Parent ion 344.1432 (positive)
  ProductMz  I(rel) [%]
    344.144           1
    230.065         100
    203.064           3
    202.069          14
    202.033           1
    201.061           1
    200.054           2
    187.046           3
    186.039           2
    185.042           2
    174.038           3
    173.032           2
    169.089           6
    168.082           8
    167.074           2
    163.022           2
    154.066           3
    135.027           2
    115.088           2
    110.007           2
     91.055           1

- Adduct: [M+H]+
- Which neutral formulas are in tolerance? C26H17N (-0.5 ppm), C12H20F3N3O5 (+1.2 ppm), C18H21N3O2S (+1.4 ppm), C11H22FN3O8 (-9.2 ppm); 59 CHNOPSFCl formulas within 10 ppm
- What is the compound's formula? C18H21N3O2S
- Ion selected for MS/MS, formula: C18H22N3O2S+
- If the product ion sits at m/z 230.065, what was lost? C5H10N2O
- Groups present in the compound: amide; lactam; thiophene
- Structure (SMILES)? O=C1CCN(C(=O)c2c(-n3cccc3)sc3c2CCCC3)CCN1
- Instrument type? Bruker timsTOF Pro 2
- Collision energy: stepped 20/40/60 eV
- Collision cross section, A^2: 173.9
